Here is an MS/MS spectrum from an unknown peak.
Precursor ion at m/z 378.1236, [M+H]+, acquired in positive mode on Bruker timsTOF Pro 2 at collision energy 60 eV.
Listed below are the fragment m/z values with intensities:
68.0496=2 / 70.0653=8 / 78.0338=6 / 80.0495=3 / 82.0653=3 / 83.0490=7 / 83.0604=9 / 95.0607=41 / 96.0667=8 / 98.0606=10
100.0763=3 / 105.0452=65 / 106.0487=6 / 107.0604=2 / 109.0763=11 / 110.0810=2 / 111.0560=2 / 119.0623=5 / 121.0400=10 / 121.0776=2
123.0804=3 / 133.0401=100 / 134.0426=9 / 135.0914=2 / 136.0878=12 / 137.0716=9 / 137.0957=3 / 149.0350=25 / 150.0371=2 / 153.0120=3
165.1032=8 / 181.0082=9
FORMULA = C16H19N5O4S
GROUPS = sulfonamide; benzene ring; imidazole; pyrazole
SMILES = Cn1cc(C2OCCCC2NS(=O)(=O)c2ccc3[nH]c(=O)[nH]c3c2)cn1
